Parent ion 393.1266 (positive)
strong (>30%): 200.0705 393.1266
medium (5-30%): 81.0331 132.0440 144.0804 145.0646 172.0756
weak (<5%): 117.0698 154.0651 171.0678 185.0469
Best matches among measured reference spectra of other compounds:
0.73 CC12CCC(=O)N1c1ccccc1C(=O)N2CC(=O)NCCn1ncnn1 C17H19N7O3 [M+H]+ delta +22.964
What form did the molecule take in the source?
[M+H-H2O]+
Which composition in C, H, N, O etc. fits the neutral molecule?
C22H22N2O4S
Annotate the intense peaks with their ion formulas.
132.0440 C8H6NO+
Groups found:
amide, methoxy, benzene ring, furan, thiophene
Output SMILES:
COc1ccccc1NC(=O)c1c(NC(=O)c2ccco2)sc2c1CCC(C)C2
MS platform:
Orbitrap ID-X
Collision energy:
NCE 20/60 merged
